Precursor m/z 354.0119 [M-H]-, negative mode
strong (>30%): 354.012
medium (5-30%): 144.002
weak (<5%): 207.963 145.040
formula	C14H11ClFN3O3S
fragments	144.002 C6H4ClFN-
smiles	Cc1oc(-c2ccn[nH]2)cc1S(=O)(=O)Nc1ccc(F)c(Cl)c1
name	N-(3-CHLORO-4-FLUOROPHENYL)-2-METHYL-5-(1H-PYRAZOL-5-YL)FURAN-3-SULFONAMIDE
instrument	Orbitrap ID-X
collision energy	NCE 20
